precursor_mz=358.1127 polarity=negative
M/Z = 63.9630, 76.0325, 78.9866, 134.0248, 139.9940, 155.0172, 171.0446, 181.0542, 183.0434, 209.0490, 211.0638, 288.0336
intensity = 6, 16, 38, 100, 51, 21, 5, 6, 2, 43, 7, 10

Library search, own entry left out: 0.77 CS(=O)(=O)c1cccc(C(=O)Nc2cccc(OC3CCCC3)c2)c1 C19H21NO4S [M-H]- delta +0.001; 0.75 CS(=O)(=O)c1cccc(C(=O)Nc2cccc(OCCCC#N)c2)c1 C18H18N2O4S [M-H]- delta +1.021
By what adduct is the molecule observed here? [M-H]-
Which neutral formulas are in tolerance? C19H21NO4S (+2.4 ppm), C15H21NO9 (-4.6 ppm), C11H18ClN9O3 (-5.9 ppm); 84 CHNOPSFCl formulas within 10 ppm
Give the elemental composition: C19H21NO4S
For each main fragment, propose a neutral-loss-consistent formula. 288.0336 C14H10NO4S-, 211.0638 C13H9NO2-, 209.0490 C13H7NO2-, 155.0172 C7H7O2S-, 139.9940 C6H4O2S-, 134.0248 C7H4NO2-, 78.9866 CH3O2S-, 76.0325 C6H4-
Functional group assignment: amide; sulfone; benzene ring
Structure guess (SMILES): CS(=O)(=O)c1ccc(C(=O)Nc2cccc(OC3CCCC3)c2)cc1
Which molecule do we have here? N-[3-(cyclopentyloxy)phenyl]-4-methanesulfonylbenzamide
Which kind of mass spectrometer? Bruker timsTOF Pro 2
Which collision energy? 60 eV
CCS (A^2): 196.8
